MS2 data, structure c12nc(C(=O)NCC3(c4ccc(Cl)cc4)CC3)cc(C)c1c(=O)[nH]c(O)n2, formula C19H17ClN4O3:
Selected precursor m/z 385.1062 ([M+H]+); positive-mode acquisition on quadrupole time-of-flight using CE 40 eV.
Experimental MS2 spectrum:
m/z (Th) & Height \\
204.0410 & 999 \\
137.0161 & 286 \\
130.0782 & 260 \\
165.0475 & 150 \\
129.0705 & 132 \\
125.0158 & 111 \\
182.0736 & 106 \\
186.0304 & 83 \\
176.0460 & 41 \\
133.0404 & 30 \\
128.0625 & 24 \\
